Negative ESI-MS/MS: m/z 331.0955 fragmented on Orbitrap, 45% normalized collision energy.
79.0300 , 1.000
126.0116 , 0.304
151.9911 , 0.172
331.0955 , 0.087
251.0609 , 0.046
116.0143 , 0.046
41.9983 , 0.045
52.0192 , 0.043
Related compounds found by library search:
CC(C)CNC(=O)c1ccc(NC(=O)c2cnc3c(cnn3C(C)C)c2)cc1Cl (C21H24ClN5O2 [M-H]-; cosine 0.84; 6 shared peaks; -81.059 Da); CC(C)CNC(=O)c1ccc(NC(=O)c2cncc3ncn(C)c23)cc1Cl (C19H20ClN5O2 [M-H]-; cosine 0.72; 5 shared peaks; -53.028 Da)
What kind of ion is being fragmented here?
[M-H]-
Empirical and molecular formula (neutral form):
C16H17ClN4O2
Translate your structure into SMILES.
CC(C)CNC(=O)c1ccc(NC(=O)c2ccnnc2)cc1Cl
